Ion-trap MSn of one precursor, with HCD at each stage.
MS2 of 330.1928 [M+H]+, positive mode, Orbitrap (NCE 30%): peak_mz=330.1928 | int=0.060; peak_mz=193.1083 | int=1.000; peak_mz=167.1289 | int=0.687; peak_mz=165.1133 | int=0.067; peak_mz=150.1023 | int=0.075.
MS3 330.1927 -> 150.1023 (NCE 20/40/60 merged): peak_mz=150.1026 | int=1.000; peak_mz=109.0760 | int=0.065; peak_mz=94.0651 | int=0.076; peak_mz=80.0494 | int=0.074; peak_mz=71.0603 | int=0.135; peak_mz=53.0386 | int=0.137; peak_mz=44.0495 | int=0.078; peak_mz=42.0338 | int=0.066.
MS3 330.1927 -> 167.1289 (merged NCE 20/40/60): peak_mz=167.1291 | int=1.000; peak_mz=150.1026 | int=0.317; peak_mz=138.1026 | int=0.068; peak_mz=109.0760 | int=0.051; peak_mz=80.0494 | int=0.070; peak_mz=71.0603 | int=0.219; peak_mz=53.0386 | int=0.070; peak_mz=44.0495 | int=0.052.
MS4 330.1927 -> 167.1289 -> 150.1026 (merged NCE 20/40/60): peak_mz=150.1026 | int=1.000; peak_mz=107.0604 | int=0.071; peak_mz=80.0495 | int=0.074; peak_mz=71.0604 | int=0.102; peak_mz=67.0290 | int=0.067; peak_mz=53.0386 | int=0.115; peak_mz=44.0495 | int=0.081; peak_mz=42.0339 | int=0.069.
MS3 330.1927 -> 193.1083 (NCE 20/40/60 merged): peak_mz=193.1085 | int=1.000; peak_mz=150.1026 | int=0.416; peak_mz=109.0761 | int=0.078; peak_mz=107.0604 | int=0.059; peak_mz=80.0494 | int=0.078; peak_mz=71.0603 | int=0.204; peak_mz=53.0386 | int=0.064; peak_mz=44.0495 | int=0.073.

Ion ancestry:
C17H24N5O2+ -(C9H12N2O2)-> C8H12N3+
C17H24N5O2+ -(C9H9NO2)-> C8H15N4+ -(H3N)-> C8H12N3+
C17H24N5O2+ -(C8H11NO)-> C9H13N4O+
Question: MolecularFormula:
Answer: C17H23N5O2
Question: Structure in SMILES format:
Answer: CCOc1ccccc1NC(=O)NCc1cc(C)nc(N(C)C)n1
